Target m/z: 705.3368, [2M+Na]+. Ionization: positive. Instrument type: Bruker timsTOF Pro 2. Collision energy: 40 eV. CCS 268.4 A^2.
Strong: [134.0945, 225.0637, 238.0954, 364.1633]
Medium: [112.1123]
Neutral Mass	341.1739
Formula	C19H23N3O3
Groups	carboxylic acid; amide; benzene ring; pyrazole
Smiles	Cc1nn(-c2ccccc2)cc1C(=O)N(C)C1(C(=O)O)CCCCC1
